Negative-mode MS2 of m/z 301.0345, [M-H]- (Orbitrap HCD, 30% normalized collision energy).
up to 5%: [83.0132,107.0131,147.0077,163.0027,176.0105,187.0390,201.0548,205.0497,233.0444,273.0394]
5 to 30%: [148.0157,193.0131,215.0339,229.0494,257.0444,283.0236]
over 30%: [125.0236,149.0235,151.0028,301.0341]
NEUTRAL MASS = 302.0427
FORMULA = C15H10O7
FRAGMENTS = 283.0236 C15H7O6-, 193.0131 C9H5O5-, 151.0028 C7H3O4-, 149.0235 C8H5O3-, 148.0157 C8H4O3-
CLASS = Flavonoids
SMILES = O=c1c(O)c(-c2c(O)cccc2O)oc2cc(O)cc(O)c12
NAME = Viscidulin I
